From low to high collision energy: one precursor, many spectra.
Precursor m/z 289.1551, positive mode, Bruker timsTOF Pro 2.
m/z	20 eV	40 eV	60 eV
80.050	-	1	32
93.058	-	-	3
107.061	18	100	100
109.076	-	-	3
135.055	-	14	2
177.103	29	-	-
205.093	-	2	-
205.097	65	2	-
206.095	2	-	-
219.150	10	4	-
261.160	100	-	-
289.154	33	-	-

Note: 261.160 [C15H21N2O2+] is the top peak at low CE, replaced by 107.061 [C6H7N2+] once the energy is high.
Adduct	[M+H-H2O]+
Formula	C16H22N2O4
Smiles	CC(C)C(=O)Nc1ccc(NC(=O)CC(C)(C)C(=O)O)cc1
